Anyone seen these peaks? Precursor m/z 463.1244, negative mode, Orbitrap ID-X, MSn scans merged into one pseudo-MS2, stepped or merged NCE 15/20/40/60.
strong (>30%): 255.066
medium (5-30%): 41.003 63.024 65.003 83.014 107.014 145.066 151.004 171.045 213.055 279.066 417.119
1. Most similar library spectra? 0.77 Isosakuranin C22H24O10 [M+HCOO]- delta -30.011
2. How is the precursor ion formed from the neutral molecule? [M+HCOO]-
3. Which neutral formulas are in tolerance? C21H22O9 (-0.4 ppm), C17H21ClF6N2O (+3.7 ppm), C15H27ClO11 (+4.8 ppm), C16H23ClF4N2O4 (-4.9 ppm); 112 CHNOPSFCl formulas within 5 ppm
4. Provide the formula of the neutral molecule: C21H22O9
5. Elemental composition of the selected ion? C22H23O11-
6. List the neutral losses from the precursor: CH2O2 (formic acid from the adduct) to 417.119
7. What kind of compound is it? Phenylpropanoids and polyketides / Flavonoids
8. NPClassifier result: Shikimates and Phenylpropanoids / Flavonoids / Flavanones
9. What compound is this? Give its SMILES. O=C1CC(c2ccccc2)Oc2cc(OC3OC(CO)C(O)C(O)C3O)cc(O)c21
10. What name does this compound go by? Pinocembrin-7-O-D-glucoside
11. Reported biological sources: Viscum articulatum, Viscum coloratum
